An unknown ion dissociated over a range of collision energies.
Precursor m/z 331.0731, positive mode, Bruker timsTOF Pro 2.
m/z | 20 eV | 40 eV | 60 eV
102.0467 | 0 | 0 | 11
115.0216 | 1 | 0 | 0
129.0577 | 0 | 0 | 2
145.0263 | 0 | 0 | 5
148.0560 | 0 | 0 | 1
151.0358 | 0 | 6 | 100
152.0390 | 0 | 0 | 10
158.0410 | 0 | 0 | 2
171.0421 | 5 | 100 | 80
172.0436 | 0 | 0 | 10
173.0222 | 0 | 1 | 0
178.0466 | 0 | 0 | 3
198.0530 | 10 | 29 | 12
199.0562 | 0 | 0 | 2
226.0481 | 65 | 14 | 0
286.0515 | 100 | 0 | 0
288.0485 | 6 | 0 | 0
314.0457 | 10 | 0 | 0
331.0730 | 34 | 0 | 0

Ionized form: [M+H]+. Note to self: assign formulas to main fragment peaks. 314.0457 C14H11F3NO2S+; 286.0515 C13H11F3NOS+; 226.0481 C11H7F3NO+; 198.0530 C10H7F3N+. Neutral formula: C14H13F3N2O2S. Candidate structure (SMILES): CC(SCc1coc(-c2ccc(C(F)(F)F)cc2)n1)C(N)=O.
